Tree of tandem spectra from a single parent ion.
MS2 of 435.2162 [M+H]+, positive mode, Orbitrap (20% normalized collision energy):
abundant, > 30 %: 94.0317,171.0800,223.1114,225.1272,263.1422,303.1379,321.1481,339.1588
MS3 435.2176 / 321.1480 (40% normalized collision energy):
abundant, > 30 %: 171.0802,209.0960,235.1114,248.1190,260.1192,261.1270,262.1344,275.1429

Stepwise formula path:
C24H32FO6+, minus C3H11FO3 gives C21H21O3+
formula	C24H31FO6
smiles	CC1(C)OC2CC3C4CC(F)C5=CC(=O)C=CC5(C)C4C(O)CC3(C)C2(C(=O)CO)O1
name	flunisolide
